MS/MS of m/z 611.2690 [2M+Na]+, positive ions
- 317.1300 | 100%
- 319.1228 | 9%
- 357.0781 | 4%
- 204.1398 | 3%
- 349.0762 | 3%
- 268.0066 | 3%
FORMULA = C15H22N2O2S
SMILES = CSCc1cccc(CNC(=O)N2CCCC(O)C2)c1
INSTRUMENT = Bruker timsTOF Pro 2
COLLISION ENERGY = 60 eV
CCS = 228.3
